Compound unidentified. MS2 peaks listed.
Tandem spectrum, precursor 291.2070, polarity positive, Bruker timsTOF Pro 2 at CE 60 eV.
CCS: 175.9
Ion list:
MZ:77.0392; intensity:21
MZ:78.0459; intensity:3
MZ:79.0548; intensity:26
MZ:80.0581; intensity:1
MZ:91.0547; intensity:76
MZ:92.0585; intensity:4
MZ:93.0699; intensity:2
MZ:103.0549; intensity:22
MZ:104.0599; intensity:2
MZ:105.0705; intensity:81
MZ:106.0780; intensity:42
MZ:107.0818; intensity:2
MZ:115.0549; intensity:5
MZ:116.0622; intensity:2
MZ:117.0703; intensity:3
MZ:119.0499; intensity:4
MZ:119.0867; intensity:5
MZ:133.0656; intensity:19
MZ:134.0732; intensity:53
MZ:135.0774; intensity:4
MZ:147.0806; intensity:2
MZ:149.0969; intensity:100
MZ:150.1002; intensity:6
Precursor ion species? [M+H]+. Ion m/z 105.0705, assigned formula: C8H9+. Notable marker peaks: 91.0547 = benzyl/tropylium; 77.0392 = phenyl. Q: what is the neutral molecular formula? C17H26N2O2. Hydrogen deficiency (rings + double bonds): 6. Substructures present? amide; methoxy; primary amine; benzene ring. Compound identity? 3-amino-N-[(4-methoxy-3,5-dimethylphenyl)methyl]-N-methylcyclopentane-1-carboxamide. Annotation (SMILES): COc1c(C)cc(CN(C)C(=O)C2CCC(N)C2)cc1C.
